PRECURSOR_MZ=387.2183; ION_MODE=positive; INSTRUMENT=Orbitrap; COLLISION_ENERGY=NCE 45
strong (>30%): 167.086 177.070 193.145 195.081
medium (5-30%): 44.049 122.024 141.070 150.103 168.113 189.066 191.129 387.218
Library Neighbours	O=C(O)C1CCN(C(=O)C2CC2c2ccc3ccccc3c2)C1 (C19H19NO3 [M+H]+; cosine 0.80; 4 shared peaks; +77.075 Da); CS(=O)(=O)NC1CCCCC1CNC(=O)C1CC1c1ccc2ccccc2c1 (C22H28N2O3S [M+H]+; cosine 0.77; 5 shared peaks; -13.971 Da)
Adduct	[M+H]+
Neutral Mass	386.2107
Candidate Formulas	C24H26N4O (+0.9 ppm), C14H32F2N6S2 (+3.2 ppm), C23H31ClN2O (-3.8 ppm), C23H30O5 (+4.4 ppm); 37 CHNOPSFCl formulas within 5 ppm
Formula	C24H26N4O
Smiles	O=C(C1CC1c1ccc2ccccc2c1)N1CCn2c(nnc2C2CCCC2)C1
